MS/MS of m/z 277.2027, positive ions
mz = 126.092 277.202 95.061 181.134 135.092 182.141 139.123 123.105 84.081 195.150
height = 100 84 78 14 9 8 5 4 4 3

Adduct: [M+H]+
Neutral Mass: 276.1950
Formula: C15H24N4O
Smiles: C(c1ccnn1C)N1CCCC1CN(C(C)=O)C1CC1
Name: N-cyclopropyl-N-({1-[(1-methyl-1H-pyrazol-5-yl)methyl]pyrrolidin-2-yl}methyl)acetamide
Instrument: Bruker timsTOF Pro 2
Collision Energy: 20 eV
Ccs: 159.5
